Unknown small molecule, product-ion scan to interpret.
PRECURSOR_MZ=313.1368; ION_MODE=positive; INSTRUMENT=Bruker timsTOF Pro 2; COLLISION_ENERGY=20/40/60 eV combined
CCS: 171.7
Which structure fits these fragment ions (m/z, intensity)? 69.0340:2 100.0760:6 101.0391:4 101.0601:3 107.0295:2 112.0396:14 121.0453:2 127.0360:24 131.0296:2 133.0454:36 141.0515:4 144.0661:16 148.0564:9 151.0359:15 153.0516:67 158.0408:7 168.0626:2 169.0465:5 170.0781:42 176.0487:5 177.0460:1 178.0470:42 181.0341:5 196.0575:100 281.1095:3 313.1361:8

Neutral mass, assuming [M+H]+: 313.1368 - 1.0073 = 312.1295 Da.
Against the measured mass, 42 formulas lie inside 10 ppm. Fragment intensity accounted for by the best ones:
C10H24N4O3S2 +1.7 ppm, 78%
C15H18F2N2O3 +3.1 ppm, 96%
C13H15F3N6 -4.8 ppm, 62%
C9H19F2N6O2P +6.4 ppm, 71%
C8H15F3N8O2 +8.1 ppm, 89%
Fragment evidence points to C15H18F2N2O3; deviation +3.1 ppm, 7 rings plus double bonds.
Fragment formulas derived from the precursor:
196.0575 C10H8F2NO+, loss of C5H11NO2
178.0470 C10H6F2N+, loss of C5H13NO3
170.0781 C9H10F2N+, loss of C6H9NO3
153.0516 C9H7F2+, loss of C6H12N2O3
151.0359 C9H5F2+, loss of C6H14N2O3
144.0661 C6H10NO3+, loss of C9H9F2N
127.0360 C7H5F2+, loss of C8H14N2O3
112.0396 C5H6NO2+, loss of C10H13F2NO
100.0760 C5H10NO+, loss of C10H9F2NO2
Hence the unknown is COC(=O)CCCNC(=O)N1CCc2c(F)ccc(F)c2C1, corresponding to C15H18F2N2O3.
